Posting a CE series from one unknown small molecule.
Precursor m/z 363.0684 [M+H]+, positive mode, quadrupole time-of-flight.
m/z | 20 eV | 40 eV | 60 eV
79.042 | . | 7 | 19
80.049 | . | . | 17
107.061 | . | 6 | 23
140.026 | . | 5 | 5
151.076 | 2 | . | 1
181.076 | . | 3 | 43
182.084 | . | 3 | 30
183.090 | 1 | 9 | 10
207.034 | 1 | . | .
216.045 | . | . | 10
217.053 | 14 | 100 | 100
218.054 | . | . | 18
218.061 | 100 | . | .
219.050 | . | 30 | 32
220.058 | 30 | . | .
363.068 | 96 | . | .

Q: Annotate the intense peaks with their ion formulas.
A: 217.053 C12H10ClN2+; 182.084 C12H10N2+; 181.076 C12H9N2+; 107.061 C6H7N2+; 80.049 C5H6N+; 79.042 C5H5N+
Q: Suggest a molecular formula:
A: C16H15ClN4O2S
Q: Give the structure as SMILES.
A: Cn1cc(S(=O)(=O)N(Cc2cccnc2)c2ccc(Cl)cc2)cn1
